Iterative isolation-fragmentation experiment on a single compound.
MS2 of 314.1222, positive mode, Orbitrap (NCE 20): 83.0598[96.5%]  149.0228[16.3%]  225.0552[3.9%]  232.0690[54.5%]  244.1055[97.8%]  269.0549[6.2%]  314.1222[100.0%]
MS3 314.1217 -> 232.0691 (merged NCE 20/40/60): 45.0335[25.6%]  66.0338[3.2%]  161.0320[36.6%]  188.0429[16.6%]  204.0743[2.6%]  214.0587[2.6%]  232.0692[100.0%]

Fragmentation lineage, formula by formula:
C13H15F3N5O+ -(C4H6N2)-> C9H9F3N3O+
1. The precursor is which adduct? [M+H]+
2. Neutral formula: C13H14F3N5O
3. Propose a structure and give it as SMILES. Cc1nc(C(=O)NCCn2ccnc2C)cc(C(F)(F)F)n1
